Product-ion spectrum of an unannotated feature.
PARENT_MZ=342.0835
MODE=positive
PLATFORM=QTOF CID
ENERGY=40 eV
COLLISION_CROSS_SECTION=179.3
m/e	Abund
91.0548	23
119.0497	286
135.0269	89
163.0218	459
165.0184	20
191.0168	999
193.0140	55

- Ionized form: [M+H]+
- Composition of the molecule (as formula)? C15H19NO4S2
- What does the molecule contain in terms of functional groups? amide, sulfone, furan, thiophene
- Please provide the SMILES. CCS(=O)(=O)CC(C)NC(=O)c1ccc(-c2ccc(C)o2)s1
